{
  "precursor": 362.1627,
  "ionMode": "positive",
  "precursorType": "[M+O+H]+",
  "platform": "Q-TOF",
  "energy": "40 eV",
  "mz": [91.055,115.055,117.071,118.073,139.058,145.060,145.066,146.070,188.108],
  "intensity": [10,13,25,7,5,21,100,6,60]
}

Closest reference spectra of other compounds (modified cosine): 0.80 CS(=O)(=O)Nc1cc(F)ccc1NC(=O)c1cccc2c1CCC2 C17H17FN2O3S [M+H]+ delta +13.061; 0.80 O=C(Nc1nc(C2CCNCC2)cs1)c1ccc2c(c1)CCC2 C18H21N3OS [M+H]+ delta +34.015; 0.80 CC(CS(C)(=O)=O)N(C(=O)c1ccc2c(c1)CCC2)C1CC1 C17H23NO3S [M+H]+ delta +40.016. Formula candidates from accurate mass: C9H22ClF2N9O (+0.3 ppm), C15H25FN3O3P (-3.6 ppm), C20H19N5O (+4.5 ppm), C13H29Cl2N3O3 (+5.5 ppm); 47 CHNOPSFCl formulas within 10 ppm. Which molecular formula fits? C20H19N5O. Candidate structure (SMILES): O=C(c1cccc2c1CCC2)N1CCn2c(nnc2-c2cccnc2)C1.
